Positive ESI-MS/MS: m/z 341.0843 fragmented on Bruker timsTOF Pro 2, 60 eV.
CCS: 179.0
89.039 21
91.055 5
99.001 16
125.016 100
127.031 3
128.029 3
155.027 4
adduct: [M+H]+
candidate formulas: C12H22ClN2O3PS (-2.1 ppm), C14H17ClN4O2S (+2.8 ppm), C9H18Cl2N8S (+5.3 ppm), C9H15ClF2N8S (-7.9 ppm); 106 CHNOPSFCl formulas within 10 ppm
formula: C14H17ClN4O2S
smiles: COc1ccc(Cl)cc1CN(C)C(=O)CSc1nc(C)n[nH]1
